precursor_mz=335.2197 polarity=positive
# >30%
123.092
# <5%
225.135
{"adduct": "[M+H]+", "formula": "C16H26N6O2", "groups": "methoxy, tertiary amine, pyrrolidine, pyrazole", "smiles": "c1(CN2CC(OC)CC2c2n[nH]c(=O)n2CC)cn(C)nc1CC", "instrument": "Bruker timsTOF Pro 2", "collision_energy": "20 eV", "ccs": "180.8"}
